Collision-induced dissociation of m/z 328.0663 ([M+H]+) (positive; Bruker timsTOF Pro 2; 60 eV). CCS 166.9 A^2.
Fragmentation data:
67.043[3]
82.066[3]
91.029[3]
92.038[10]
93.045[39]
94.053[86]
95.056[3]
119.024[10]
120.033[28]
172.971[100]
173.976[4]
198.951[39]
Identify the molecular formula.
C13H18BrN3O2
Putative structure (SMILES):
CC(C)(O)CN(C(=O)Nc1ccncc1Br)C1CC1
So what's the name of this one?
1-(3-bromopyridin-4-yl)-3-cyclopropyl-3-(2-hydroxy-2-methylpropyl)urea
